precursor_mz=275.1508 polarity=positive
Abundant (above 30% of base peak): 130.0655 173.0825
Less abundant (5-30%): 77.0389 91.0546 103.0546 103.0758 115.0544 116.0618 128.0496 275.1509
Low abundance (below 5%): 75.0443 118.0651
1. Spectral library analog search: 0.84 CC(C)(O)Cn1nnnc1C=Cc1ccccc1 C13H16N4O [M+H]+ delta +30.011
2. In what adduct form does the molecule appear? [M+H]+
3. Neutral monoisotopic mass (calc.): 274.1430
4. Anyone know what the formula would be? C14H18N4O2
5. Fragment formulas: 173.0825 C9H9N4+; 103.0758 C5H11O2+; 103.0546 C8H7+; 91.0546 C7H7+; 77.0389 C6H5+
6. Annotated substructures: alcohol, benzene ring
7. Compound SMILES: CCOCC(O)Cn1nnnc1C=Cc1ccccc1
8. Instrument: Bruker timsTOF Pro 2
9. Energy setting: 20/40/60 eV combined
10. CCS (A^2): 171.8
